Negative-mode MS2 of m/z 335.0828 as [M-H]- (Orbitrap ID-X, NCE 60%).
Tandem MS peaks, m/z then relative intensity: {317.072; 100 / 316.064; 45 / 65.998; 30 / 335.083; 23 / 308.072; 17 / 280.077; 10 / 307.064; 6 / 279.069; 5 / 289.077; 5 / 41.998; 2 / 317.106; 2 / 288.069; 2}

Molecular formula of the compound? C22H12N2O2
Annotated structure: N#Cc1cc2ccccc2c(-c2c(O)c(C#N)cc3ccccc23)c1O
